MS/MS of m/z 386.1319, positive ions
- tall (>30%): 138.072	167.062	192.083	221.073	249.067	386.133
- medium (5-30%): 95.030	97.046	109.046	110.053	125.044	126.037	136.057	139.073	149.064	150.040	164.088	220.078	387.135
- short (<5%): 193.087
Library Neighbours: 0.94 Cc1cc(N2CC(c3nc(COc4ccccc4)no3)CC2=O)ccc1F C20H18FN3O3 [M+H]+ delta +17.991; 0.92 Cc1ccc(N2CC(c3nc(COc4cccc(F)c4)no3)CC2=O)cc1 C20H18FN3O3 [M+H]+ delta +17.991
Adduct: [M+H]+
Neutral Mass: 385.1238
Formula: C20H17F2N3O3
Precursor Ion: C20H18F2N3O3+
Smiles: Cc1cc(N2CC(c3nc(COc4ccc(F)cc4)no3)CC2=O)ccc1F
Name: 1-(4-fluoro-3-methylphenyl)-4-{3-[(4-fluorophenoxy)methyl]-1,2,4-oxadiazol-5-yl}pyrrolidin-2-one
Instrument: Bruker timsTOF Pro 2
Collision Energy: 20/40/60 eV combined
Ccs: 185.5
